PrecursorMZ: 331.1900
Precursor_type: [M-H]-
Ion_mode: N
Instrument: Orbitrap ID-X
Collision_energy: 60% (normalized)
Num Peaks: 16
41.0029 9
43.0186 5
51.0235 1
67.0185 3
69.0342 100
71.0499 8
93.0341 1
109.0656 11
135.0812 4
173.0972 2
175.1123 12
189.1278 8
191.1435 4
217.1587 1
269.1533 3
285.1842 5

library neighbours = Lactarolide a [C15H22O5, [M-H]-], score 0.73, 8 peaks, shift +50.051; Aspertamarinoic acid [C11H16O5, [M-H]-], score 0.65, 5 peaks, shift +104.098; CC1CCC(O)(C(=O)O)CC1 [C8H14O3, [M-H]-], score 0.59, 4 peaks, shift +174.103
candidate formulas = C15H28F4O3 (-0.5 ppm), C18H27F3O2 (+2.9 ppm), C18H30F2OS (-3.8 ppm), C20H28O4 (-4.5 ppm); 12 CHNOPSFCl formulas within 5 ppm
formula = C20H28O4
fragments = 175.1123 C12H15O-, 109.0656 C7H9O-, 69.0342 C4H5O-
class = Lipids and lipid-like molecules > Prenol lipids > Diterpenoids
smiles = CC1CC(O)C2(C)C(C(=O)O)=CCCC2C1(C)CCc1ccoc1
name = 5-[2-(FURAN-3-YL)ETHYL]-8-HYDROXY-5,6,8A-TRIMETHYL-3,4,4A,6,7,8-HEXAHYDRONAPHTHALENE-1-CARBOXYLIC ACID
reported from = Duranta erecta, Dodonaea viscosa
